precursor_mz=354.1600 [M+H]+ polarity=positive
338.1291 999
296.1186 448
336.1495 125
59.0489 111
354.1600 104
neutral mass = 353.1528
formula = C23H19N3O
smiles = CC(C)(O)c1ccc2c(c1)ncn2-c1cccc(-c2ccccc2C#N)c1
instrument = Orbitrap ID-X
collision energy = NCE 60%
